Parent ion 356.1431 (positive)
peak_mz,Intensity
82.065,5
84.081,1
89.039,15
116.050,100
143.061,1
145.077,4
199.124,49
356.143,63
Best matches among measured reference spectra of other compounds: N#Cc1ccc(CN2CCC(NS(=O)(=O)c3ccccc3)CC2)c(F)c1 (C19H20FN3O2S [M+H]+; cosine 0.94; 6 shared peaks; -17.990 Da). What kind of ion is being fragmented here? [M+H]+. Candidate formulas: C19H18F5N (-0.3 ppm), C19H21N3O2S (+1.1 ppm), C14H22ClN7S (+3.5 ppm), C12H18FN9OS (+5.4 ppm), C16H23Cl2N5 (+7.8 ppm); 72 CHNOPSFCl formulas within 10 ppm. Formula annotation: C19H21N3O2S. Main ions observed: 199.124 C13H15N2+, 145.077 C9H9N2+, 116.050 C8H6N+, 89.039 C7H5+, 82.065 C5H8N+. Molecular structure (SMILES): c1ccc(CN2CCC(NS(=O)(=O)c3ccccc3)CC2)cc1C#N. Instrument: Bruker timsTOF Pro 2. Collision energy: stepped 20/40/60 eV. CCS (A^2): 183.4.
